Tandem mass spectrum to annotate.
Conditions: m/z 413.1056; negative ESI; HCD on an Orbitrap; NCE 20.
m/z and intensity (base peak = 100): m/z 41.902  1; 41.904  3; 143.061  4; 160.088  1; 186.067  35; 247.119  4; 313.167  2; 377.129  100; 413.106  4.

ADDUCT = [M+Cl]-
PRECURSOR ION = C17H22ClN4O4S-
FRAGMENTS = 377.129 C17H21N4O4S-; 247.119 C12H15N4O2-; 186.067 C10H8N3O-
NEUTRAL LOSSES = ClH (hydrogen chloride) to 377.129
FORMULA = C17H22N4O4S
GROUPS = sulfone; urea; benzene ring; morpholine; imidazole
SMILES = C1CN(C(=O)NC(C)c2nc3ccccc3[nH]2)CC2(CCS(=O)(=O)C2)O1
